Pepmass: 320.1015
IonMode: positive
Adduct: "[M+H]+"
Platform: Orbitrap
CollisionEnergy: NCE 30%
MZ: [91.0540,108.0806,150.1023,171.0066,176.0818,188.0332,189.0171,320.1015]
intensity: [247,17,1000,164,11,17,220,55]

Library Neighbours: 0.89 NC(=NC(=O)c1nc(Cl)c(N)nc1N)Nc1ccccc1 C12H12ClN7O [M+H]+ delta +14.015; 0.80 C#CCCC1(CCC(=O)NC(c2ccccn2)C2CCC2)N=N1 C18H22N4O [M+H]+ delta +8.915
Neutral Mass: 319.0948
Formula: C13H14ClN7O
Fragments: 171.0066 C5H4ClN4O+; 150.1023 C8H12N3+; 91.0540 C7H7+
Class: Diazines / Pyrazines
Smiles: NC(=NCc1ccccc1)NC(=O)c1nc(Cl)c(N)nc1N
Name: Benzamil
